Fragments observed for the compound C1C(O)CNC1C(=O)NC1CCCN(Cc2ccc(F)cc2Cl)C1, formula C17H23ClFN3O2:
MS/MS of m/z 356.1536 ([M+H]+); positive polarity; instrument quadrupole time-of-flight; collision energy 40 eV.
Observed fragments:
+++, >30% at m/z 143.007 226.080.
++, 5-30% at m/z 86.061.
+, <5% at m/z 112.077 228.060 243.107.
